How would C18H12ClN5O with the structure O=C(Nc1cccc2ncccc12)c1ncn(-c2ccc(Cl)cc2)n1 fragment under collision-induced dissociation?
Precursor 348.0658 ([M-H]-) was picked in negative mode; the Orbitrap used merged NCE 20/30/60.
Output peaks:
126.011 | 6%; 151.006 | 38%; 178.017 | 100%; 348.065 | 30%
